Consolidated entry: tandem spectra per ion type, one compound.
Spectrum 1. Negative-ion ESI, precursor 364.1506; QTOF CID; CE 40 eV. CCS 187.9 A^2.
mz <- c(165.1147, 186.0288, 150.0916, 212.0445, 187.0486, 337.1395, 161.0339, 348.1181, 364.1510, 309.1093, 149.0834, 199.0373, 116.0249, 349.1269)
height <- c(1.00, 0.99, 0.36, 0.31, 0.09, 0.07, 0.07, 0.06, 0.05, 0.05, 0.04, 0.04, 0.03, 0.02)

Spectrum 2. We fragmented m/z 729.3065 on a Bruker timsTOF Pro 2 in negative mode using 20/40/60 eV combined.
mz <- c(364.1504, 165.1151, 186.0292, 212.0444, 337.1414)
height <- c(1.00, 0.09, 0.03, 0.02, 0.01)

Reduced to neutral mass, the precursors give 365.1579 from 364.1506 as [M-H]-; 365.1569 from 729.3065 as [2M-H]-.
Formula: C16H18F3N7. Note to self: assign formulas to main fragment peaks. from the [2M-H]- precursor, 364.1504 C16H17F3N7-, 186.0292 C7H3F3N3-, 165.1151 C8H13N4-. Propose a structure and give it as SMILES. CN(C)c1n[nH]c(C2CCN(c3nc(C(F)(F)F)ccc3C#N)CC2)n1.
